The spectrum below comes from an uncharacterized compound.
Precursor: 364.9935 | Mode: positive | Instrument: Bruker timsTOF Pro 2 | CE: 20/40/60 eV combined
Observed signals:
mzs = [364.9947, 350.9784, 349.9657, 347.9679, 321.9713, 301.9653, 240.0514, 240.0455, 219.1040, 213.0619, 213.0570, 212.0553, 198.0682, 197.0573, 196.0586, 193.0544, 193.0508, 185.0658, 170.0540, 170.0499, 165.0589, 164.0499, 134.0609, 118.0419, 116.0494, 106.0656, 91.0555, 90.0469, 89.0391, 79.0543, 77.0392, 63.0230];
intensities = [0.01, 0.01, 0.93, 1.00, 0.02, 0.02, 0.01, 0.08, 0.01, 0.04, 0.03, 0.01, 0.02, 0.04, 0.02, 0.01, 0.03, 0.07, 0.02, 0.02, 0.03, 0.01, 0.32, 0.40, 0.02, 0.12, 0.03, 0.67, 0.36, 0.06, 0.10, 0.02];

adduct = [M+H]+
neutral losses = H3N (ammonia) to 347.9679
formula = C15H10BrFN2O3
smiles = NC(=O)c1cccc(Cn2c(=O)oc3cc(F)c(Br)cc32)c1
